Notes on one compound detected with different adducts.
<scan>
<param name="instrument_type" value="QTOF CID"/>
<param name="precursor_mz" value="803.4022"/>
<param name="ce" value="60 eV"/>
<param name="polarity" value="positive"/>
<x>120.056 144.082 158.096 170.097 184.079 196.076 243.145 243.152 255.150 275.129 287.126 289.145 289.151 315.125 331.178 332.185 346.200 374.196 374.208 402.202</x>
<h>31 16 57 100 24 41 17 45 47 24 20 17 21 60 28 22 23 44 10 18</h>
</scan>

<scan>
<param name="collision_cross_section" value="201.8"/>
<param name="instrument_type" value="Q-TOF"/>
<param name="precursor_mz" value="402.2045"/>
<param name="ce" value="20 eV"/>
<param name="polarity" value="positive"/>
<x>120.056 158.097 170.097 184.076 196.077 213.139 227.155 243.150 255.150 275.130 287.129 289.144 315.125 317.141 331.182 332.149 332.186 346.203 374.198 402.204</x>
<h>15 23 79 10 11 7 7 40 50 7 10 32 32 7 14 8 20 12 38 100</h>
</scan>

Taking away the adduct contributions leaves 401.1975 from 803.4022 as [2M+H]+, 401.1972 from 402.2045 as [M+H]+.
Formula	C22H23N7O
Fragments	from the [M+H]+ precursor, 332.149 C19H18N5O+, 275.130 C17H15N4+, 120.056 C6H6N3+
Smiles	CCCNC(=O)c1nnn(-c2cccc3c2CCN(c2ncccc2C#N)C3)c1C
